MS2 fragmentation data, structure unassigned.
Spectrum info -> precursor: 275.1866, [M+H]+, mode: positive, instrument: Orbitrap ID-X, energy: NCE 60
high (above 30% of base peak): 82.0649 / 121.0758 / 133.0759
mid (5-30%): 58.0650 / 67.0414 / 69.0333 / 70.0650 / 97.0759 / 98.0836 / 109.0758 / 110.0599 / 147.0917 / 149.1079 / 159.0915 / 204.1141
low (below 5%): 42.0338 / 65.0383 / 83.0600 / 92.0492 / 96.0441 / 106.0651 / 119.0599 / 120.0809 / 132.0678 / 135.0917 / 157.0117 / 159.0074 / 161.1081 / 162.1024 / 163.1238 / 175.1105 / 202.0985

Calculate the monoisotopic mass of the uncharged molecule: 274.1794. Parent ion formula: C15H23N4O+. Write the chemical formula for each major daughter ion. 133.0759 C8H9N2+; 121.0758 C7H9N2+; 98.0836 C5H10N2+; 82.0649 C5H8N+; 69.0333 C4H5O+. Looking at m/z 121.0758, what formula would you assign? C7H9N2+. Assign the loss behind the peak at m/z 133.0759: C7H14N2O. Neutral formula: C15H22N4O. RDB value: 7. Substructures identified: amide, tertiary amine, aniline nitrogen, pyridine, piperazine. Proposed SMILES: CN1CCN(c2ncccc2CNC(=O)C2CC2)CC1.
